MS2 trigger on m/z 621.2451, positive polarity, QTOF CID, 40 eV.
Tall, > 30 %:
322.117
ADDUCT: [2M+Na]+
FORMULA: C16H17N3O3
FRAGMENTS: 322.117 C16H17N3NaO3+
RDBE: 10
